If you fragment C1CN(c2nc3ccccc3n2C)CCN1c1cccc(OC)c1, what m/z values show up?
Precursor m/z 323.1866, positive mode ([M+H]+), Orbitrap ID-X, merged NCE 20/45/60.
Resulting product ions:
132.0682 (5, C8H8N2+), 133.0759 (5, C8H9N2+), 134.0599 (5, C8H8NO+), 135.0678 (3, C8H9NO+), 148.0869 (3, C8H10N3+), 150.0913 (5, C9H12NO+), 159.0793 (3), 160.0870 (8, C9H10N3+), 174.1027 (46, C10H12N3+), 176.1070 (9, C11H14NO+), 200.1185 (4, C12H14N3+), 323.1866 (100, C19H23N4O+)
